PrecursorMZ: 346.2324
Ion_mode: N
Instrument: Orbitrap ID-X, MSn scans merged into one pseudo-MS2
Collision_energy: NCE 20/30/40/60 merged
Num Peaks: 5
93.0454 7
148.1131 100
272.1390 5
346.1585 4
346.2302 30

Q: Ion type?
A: [M-H]-
Q: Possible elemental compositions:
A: C20H33N3S (+0.5 ppm), C12H29N9O3 (+1.0 ppm), C18H35FNO2P (+2.1 ppm), C17H34FN3OS (-2.8 ppm), C17H31F2N3O2 (+3.6 ppm); 8 CHNOPSFCl formulas within 5 ppm
Q: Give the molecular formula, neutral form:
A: C20H33N3S
Q: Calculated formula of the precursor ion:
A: C20H32N3S-
Q: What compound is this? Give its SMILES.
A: CCCCc1ccc(NC(=S)NC2CC(C)(C)NC(C)(C)C2)cc1
